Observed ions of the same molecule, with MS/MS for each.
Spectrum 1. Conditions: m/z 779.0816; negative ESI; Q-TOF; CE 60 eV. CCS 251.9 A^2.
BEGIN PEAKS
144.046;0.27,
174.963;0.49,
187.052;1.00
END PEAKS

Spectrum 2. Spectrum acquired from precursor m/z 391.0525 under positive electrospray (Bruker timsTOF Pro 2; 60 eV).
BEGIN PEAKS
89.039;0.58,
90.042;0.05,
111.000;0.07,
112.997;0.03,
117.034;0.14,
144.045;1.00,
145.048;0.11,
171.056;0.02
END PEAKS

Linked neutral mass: 390.0444 from 779.0816 as [2M-H]-, 390.0452 from 391.0525 as [M+H]+
What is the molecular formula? C18H15ClN2O4S. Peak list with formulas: from the [2M-H]- precursor, 187.052 C10H7N2O2-, 174.963 C6H4ClO2S-, 144.046 C9H6NO-. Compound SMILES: O=C(NCCS(=O)(=O)c1ccc(Cl)cc1)c1cc2ccccc2c(=O)[nH]1. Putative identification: N-[2-(4-chlorobenzenesulfonyl)ethyl]-1-oxo-1,2-dihydroisoquinoline-3-carboxamide.
